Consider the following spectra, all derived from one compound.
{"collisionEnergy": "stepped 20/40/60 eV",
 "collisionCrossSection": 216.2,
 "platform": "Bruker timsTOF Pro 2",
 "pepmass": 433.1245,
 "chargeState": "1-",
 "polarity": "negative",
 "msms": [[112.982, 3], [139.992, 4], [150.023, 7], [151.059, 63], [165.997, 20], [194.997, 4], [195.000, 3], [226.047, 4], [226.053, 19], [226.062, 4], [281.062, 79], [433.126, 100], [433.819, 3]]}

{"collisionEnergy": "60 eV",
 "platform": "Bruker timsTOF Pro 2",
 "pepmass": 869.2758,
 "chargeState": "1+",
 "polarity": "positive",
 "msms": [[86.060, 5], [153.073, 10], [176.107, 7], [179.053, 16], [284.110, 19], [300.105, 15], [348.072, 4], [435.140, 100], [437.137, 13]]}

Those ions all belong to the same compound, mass 434.1318 from 433.1245 as [M-H]-; 434.1343 from 869.2758 as [2M+H]+.
Formula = C21H26N2O4S2
Fragments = from the [2M+H]+ precursor, 435.140 C21H27N2O4S2+, 348.072 C17H18NO3S2+, 179.053 C10H11OS+, 153.073 C9H13S+, 86.060 C4H8NO+
Smiles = O=C(NCc1ccc(S(=O)(=O)N2CCOCC2)cc1)c1cc2c(s1)CCCCC2
